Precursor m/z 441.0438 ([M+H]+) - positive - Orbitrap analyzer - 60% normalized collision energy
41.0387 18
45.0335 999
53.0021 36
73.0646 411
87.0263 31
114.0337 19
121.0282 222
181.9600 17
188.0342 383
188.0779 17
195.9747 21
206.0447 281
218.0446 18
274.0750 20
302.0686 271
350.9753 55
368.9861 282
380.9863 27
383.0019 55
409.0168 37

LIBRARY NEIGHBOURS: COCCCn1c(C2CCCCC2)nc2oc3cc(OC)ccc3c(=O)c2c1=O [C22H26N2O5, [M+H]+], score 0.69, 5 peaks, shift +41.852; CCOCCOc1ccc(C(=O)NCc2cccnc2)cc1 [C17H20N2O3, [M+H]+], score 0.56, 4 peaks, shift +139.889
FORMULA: C21H17BrN2O4
FRAGMENTS: 368.9861 C17H10BrN2O3+; 73.0646 C4H9O+; 45.0335 C2H5O+
RDBE: 14
GROUPS: methoxy, benzene ring, pyrimidine, aryl bromide
SMILES: COCCCn1c(-c2ccc(Br)cc2)nc2oc3ccccc3c(=O)c2c1=O
